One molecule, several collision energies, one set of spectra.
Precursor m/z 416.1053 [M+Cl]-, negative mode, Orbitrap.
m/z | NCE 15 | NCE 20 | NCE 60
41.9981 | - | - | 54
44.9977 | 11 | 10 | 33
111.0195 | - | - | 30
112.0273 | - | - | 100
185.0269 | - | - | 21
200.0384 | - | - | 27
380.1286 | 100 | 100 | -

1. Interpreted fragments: 380.1286 C17H22N3O5S-; 200.0384 C8H10NO3S-; 111.0195 C4H3N2O2-; 41.9981 CNO-
2. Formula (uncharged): C17H23N3O5S
3. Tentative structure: COCc1ccccc1S(=O)(=O)N1CCC(C2(C)NC(=O)NC2=O)CC1
